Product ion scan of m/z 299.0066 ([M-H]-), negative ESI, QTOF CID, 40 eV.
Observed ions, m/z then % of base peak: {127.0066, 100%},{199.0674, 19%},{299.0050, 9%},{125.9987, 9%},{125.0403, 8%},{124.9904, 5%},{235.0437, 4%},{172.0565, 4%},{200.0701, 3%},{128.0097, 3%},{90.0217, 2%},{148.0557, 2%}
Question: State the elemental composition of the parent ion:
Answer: C12H9ClFN2O2S-
Question: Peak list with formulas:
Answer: 127.0066 C5H4ClN2-, 124.9904 C5H2ClN2-
Question: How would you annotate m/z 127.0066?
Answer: C5H4ClN2-
Question: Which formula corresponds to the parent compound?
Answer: C12H10ClFN2O2S
Question: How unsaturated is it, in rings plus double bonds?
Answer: 8
Question: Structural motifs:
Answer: aniline nitrogen, sulfonamide, benzene ring, pyridine, aryl fluoride, aryl chloride
Question: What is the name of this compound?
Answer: N-(5-chloropyridin-2-yl)-4-fluoro-3-methylbenzene-1-sulfonamide
Question: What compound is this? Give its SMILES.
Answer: c1cc(NS(=O)(=O)c2ccc(F)c(C)c2)ncc1Cl
